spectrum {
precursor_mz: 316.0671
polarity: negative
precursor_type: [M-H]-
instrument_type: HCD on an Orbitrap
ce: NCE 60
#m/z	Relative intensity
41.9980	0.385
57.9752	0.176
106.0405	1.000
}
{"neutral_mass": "317.0747", "formula": "C14H12FN5OS", "groups": "thioether; benzene ring; pyrimidine; aryl fluoride", "smiles": "Cc1cc(N)nc(SCc2nnc(-c3ccc(F)cc3)o2)n1"}
